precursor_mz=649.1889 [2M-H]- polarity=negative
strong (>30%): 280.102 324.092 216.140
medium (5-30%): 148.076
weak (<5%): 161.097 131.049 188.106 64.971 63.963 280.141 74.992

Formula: C15H19NO5S
Precursor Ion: C30H37N2O10S2-
Name: 4-{2-[(1,1-dioxo-1lambda6-thian-4-yl)carbamoyl]ethyl}benzoic acid
Smiles: O=C(CCc1ccc(C(=O)O)cc1)NC1CCS(=O)(=O)CC1
Instrument: Bruker timsTOF Pro 2
Collision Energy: 60 eV
Ccs: 242.4
